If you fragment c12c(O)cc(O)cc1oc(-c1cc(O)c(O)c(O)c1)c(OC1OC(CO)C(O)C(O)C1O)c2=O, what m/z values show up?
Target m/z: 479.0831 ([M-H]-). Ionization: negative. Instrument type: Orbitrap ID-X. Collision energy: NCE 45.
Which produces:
[151.003]=2 C7H3O4-
[178.998]=4
[270.016]=2 C14H6O6-
[271.024]=7 C14H7O6-
[287.019]=3 C14H7O7-
[316.021]=100 C15H8O8-
[317.029]=11 C15H9O8-
